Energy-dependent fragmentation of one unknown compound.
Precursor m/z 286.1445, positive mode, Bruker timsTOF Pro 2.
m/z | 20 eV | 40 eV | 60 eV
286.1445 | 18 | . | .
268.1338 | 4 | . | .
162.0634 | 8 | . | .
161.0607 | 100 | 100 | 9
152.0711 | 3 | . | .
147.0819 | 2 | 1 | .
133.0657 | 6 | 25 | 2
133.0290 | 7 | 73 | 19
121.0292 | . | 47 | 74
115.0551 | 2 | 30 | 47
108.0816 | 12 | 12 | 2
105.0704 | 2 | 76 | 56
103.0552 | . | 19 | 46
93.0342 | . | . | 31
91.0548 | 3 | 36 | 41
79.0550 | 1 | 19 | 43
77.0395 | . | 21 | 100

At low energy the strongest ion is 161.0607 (C10H9O2+), but at high energy 77.0395 (C6H5+) outgrows it.
Adduct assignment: [M+H]+
Candidate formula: C17H19NO3
SMILES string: O(CC=C)c1ccccc1C(=O)N1CCC(O)(C#C)CC1
